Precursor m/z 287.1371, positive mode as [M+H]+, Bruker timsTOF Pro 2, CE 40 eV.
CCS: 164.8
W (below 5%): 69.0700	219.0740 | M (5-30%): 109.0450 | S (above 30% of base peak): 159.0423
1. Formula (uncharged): C14H17F3N2O
2. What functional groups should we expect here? urea, benzene ring, trifluoromethyl
3. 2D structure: O=C(NCc1ccc(C(F)(F)F)cc1)NC1CCCC1
